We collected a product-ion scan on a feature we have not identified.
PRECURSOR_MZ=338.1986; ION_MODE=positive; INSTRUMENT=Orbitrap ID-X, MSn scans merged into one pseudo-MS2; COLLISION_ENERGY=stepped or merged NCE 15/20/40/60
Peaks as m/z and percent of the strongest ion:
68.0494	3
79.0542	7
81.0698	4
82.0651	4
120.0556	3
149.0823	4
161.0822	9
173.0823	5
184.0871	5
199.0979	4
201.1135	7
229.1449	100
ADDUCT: [M+H]+
FORMULA: C19H23N5O
SMILES: Cc1cc2c(N3CCC(COc4ccncc4C)CC3)nccn2n1
